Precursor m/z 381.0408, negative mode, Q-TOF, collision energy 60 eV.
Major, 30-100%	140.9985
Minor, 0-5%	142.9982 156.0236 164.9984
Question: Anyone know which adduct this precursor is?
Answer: [M-H]-
Question: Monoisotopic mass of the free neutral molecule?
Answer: 382.0487
Question: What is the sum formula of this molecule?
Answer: C17H16Cl2N2O4
Question: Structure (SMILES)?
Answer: C(=O)(CC(=O)Nc1ccc(OC)c(Cl)c1)Nc1ccc(OC)c(Cl)c1
